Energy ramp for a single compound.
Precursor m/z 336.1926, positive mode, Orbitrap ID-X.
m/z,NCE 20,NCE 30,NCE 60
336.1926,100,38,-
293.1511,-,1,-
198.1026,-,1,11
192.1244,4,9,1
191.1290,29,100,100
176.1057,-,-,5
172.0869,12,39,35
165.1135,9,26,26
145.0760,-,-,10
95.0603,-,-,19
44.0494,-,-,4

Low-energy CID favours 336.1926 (C18H22N7+), whereas high-energy CID favours 191.1290 (C10H15N4+).
ADDUCT: [M+H]+
FRAGMENTS: 198.1026 C12H12N3+; 191.1290 C10H15N4+; 172.0869 C10H10N3+; 165.1135 C8H13N4+
FORMULA: C18H21N7
SMILES: CN(C)c1cc(N2CCN(c3ncnc4ccccc34)CC2)ncn1
NAME: N,N-dimethyl-6-[4-(quinazolin-4-yl)piperazin-1-yl]pyrimidin-4-amine
